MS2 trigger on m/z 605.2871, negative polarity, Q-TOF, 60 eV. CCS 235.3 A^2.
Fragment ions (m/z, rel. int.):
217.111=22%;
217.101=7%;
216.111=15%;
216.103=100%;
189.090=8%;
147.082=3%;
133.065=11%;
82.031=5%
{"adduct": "[2M-H]-", "formula": "C17H21NO4", "precursor_ion": "C34H41N2O8-", "fragments": "216.103 C13H14NO2-; 133.065 C9H9O-; 82.031 C4H4NO-", "rdbe": "8", "smiles": "CC(CN(C(=O)c1ccc2c(c1)CCOC2)C1CC1)C(=O)O"}
